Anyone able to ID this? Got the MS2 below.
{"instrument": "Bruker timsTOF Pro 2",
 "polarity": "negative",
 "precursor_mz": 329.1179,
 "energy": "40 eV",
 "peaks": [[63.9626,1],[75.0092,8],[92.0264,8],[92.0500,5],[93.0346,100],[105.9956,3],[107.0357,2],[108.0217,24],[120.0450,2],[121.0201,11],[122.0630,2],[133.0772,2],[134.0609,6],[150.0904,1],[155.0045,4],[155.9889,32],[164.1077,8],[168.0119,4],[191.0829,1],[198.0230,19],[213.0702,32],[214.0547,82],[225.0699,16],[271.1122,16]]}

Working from [M-H]-: M = 329.1179 + 1.0073 = 330.1252 Da.
64 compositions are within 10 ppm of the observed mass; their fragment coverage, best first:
C14H22N2O5S +0.7 ppm, 100%
C16H19N4O2P +1.9 ppm, 100%
C14H20ClFN4O2 -2.1 ppm, 99%
C13H20FN4O3P -1.6 ppm, 94%
C12H16F2N6O3 -0.1 ppm, 91%
The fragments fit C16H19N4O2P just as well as C14H22N2O5S, but the true formula is C14H22N2O5S (+0.7 ppm, RDBE 5).
Fragment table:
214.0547 C9H12NO3S-, loss of C5H9NO2
213.0702 C9H13N2O2S-, loss of C5H8O3
198.0230 C8H8NO3S-, loss of C6H13NO2
155.9889 C6H4O3S-, loss of C8H17N2O2
93.0346 C6H5O-, loss of C8H16N2O4S
Fragment-to-structure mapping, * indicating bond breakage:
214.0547 *Oc1ccc(S(=O)(=O)NC(C)C)cc1
155.9889 *Oc1ccc(S(*)(=O)=O)cc1
93.0346 *Oc1ccc(*)cc1
Spectrum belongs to N-(3-hydroxypropyl)-2-{4-[(propan-2-yl)sulfamoyl]phenoxy}acetamide (C14H22N2O5S); structure given as CC(C)NS(=O)(=O)c1ccc(OCC(=O)NCCCO)cc1.
